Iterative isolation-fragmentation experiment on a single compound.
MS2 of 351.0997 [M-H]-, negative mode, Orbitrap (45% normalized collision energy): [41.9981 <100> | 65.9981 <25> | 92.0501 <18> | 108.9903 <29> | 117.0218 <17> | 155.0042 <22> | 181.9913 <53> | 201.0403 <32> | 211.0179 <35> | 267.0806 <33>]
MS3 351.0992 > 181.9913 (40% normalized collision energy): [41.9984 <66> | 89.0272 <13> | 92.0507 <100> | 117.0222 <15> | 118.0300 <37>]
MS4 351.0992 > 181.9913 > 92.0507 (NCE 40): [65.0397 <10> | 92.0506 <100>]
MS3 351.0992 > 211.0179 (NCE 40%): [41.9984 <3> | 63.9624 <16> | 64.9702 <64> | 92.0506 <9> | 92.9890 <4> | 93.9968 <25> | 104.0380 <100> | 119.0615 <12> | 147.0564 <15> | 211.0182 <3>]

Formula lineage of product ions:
C14H18F3N2O3S- -(C7H14F3N)-> C7H4NO3S-
C14H18F3N2O3S- -(C6H11F3)-> C8H7N2O3S-
- Which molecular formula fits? C14H19F3N2O3S
- What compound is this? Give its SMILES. c1cc(S(=O)(=O)N(C)CCCC)ccc1NC(=O)CC(F)(F)F
